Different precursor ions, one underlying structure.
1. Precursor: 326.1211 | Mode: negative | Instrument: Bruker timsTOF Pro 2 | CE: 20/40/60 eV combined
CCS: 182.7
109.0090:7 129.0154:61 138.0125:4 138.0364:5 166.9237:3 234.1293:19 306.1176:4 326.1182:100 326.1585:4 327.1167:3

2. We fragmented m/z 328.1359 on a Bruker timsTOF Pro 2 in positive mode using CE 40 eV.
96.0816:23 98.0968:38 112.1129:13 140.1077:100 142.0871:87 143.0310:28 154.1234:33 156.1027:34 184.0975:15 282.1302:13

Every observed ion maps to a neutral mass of 327.1284 from 326.1211 as [M-H]-, 327.1286 from 328.1359 as [M+H]+.
Question: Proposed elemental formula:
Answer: C16H19F2NO4
Question: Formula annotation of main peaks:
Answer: from the [M+H]+ precursor, 156.1027 C8H14NO2+, 154.1234 C9H16NO+, 142.0871 C7H12NO2+, 140.1077 C8H14NO+, 98.0968 C6H12N+
Question: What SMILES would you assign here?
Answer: O=C(O)CC1CCCN(C(=O)COc2ccc(F)cc2F)CC1
Question: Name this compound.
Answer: 2-{1-[2-(2,4-difluorophenoxy)acetyl]azepan-4-yl}acetic acid
